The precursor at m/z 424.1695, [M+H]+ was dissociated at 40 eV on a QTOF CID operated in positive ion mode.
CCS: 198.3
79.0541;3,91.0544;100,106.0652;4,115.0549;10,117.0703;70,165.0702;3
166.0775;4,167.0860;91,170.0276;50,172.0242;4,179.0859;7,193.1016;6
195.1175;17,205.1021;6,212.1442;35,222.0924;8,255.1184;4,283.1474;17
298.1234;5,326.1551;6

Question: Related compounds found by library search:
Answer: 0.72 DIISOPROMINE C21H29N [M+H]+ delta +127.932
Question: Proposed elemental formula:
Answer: C23H25N3O3S
Question: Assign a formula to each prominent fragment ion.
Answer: 167.0860 C13H11+; 117.0703 C9H9+; 91.0544 C7H7+
Question: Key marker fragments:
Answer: 91.0544 = benzyl/tropylium
Question: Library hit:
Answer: 1-(3,3-diphenylpropyl)-3-[(3-sulfamoylphenyl)methyl]urea
Question: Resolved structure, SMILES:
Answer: NS(=O)(=O)c1cccc(CNC(=O)NCCC(c2ccccc2)c2ccccc2)c1
